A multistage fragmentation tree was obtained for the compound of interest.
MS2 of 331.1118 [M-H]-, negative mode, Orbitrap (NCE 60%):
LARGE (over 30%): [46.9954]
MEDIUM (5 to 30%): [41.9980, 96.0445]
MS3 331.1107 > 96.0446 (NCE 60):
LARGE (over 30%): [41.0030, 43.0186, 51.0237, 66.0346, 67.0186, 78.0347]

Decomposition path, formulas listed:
C17H19N2O3S- -(C12H13NO2S)-> C5H6NO-
Composition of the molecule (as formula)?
C17H20N2O3S
Output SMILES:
CSCCC(NC(=O)c1ccccc1)C(=O)NCc1ccco1
